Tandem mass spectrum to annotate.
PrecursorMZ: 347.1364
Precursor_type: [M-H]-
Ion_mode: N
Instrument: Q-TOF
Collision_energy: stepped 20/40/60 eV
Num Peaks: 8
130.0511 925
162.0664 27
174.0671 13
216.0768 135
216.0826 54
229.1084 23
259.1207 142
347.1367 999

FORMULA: C16H20N4O5
SMILES: Cc1nc2cc(O)nn2c(C)c1CCC(=O)N1CCOC(C(=O)O)C1
